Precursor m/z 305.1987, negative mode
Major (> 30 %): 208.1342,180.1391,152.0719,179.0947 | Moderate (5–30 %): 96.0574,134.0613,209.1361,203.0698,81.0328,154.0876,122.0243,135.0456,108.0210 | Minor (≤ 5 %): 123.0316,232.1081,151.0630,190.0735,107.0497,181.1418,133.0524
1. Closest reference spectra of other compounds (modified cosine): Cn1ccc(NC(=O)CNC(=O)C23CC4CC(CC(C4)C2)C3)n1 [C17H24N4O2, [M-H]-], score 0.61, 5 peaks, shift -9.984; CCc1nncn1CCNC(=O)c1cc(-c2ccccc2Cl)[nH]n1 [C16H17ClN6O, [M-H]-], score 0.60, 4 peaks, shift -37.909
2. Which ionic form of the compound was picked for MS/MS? [M-H]-
3. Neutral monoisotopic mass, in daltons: 306.2056
4. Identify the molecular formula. C16H26N4O2
5. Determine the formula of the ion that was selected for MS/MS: C16H25N4O2-
6. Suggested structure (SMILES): Cn1cc(NC(=O)C2(CC(=O)NC(C)(C)C)CCCC2)cn1
7. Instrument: Bruker timsTOF Pro 2
8. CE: 40 eV
9. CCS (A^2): 177.4
